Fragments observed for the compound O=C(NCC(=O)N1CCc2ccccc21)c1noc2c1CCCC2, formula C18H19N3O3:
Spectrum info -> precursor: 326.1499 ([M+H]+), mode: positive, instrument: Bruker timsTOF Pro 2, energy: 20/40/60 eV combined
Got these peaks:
above 30% of base peak: 120.081
5-30%: 207.077,179.082,162.055,151.087,150.056,134.060,124.076,122.060,94.065,77.039
below 5%: 132.081,106.066,103.055,96.081,79.054
CCS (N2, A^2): 180.8
